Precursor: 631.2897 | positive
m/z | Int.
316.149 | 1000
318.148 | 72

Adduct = [2M+H]+
Neutral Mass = 315.1405
Formula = C17H21N3OS
Precursor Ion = C34H43N6O2S2+
Instrument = Bruker timsTOF Pro 2
Collision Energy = 20 eV
Ccs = 266.5
